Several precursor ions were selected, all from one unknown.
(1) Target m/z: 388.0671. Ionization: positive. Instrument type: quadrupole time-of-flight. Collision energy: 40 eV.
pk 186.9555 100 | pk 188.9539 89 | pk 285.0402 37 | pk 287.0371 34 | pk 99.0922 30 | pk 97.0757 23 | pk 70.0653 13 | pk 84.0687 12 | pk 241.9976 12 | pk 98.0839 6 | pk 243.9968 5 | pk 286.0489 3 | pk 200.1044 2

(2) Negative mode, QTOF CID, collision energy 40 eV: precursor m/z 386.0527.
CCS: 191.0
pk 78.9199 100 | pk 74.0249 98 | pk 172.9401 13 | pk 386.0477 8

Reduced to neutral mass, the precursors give 387.0598 from 388.0671 as [M+H]+, 387.0600 from 386.0527 as [M-H]-.
formula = C15H19BrFN3O3
fragments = from the [M-H]- precursor, 172.9401 C6H3BrF-, 78.9199 Br-, 74.0249 C2H4NO2-
smiles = O=C(O)CNC(=O)CN1CCN(Cc2ccc(Br)cc2F)CC1
name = 2-(2-{4-[(4-bromo-2-fluorophenyl)methyl]piperazin-1-yl}acetamido)acetic acid
